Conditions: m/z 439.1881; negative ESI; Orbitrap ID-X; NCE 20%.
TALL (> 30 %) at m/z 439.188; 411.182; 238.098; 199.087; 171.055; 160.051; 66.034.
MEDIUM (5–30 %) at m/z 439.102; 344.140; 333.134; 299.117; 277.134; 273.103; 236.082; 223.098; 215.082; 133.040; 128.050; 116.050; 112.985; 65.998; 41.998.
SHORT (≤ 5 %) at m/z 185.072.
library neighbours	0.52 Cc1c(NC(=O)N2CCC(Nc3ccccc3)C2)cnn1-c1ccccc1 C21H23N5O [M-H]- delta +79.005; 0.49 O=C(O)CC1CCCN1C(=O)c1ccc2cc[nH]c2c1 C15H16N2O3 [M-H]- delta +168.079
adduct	[M-H]-
neutral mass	440.1961
formula	C25H24N6O2
fragments	199.087 C12H11N2O-, 171.055 C10H7N2O-, 66.034 C4H4N-
rdbe	17
smiles	COc1ccc2[nH]cc(CCNC(=O)c3nnn(Cc4ccccc4)c3-n3cccc3)c2c1
